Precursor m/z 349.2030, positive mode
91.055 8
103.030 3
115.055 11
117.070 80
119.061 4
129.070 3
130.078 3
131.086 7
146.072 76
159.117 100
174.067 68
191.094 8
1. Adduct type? [M+H]+
2. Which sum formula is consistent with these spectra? C21H24N4O
3. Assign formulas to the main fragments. 174.067 C9H8N3O+, 159.117 C12H15+, 146.072 C8H8N3+, 117.070 C9H9+, 115.055 C9H7+
4. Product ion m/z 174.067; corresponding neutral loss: C12H17N
5. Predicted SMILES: CN(CC(=O)NC1CCC(C)(C)c2ccccc21)c1ccc(C#N)cn1
6. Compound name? 2-[(5-cyanopyridin-2-yl)(methyl)amino]-N-(4,4-dimethyl-1,2,3,4-tetrahydronaphthalen-1-yl)acetamide
7. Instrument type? Bruker timsTOF Pro 2
8. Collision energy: 20/40/60 eV combined
9. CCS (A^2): 194.3
